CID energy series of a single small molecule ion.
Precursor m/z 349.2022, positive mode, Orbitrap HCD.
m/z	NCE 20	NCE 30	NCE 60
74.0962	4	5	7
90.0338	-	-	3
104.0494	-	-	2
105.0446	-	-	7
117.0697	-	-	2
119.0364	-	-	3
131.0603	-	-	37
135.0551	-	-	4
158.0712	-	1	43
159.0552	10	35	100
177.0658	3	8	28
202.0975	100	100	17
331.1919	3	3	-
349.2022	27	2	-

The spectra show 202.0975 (C11H12N3O+) as the strongest signal at low energy, with 159.0552 (C9H7N2O+) taking its place at high energy.
adduct	[M+H]+
fragments	202.0975 C11H12N3O+, 159.0552 C9H7N2O+, 158.0712 C9H8N3+, 131.0603 C8H7N2+
formula	C21H24N4O
smiles	O=C(c1nc(C)n2ccccc12)N1CCNCC1c1ccc(CC)cc1
